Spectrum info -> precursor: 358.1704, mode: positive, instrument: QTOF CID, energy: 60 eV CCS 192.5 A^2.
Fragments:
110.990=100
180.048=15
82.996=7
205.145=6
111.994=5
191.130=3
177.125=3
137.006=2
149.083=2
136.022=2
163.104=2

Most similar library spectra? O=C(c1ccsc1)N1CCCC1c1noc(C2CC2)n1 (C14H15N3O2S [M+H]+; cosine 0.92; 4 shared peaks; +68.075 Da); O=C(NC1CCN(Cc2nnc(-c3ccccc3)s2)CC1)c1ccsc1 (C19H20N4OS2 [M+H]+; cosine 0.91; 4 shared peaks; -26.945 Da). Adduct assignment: [M+H]+. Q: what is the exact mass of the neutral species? 357.1623. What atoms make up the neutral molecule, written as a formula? C18H23N5OS. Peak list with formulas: 205.145 C11H17N4+; 191.130 C10H15N4+; 180.048 C9H10NOS+; 110.990 C5H3OS+; 82.996 C4H3S+. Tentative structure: O=C(c1ccsc1)N1CCN(c2cc(N3CCCCC3)ncn2)CC1.
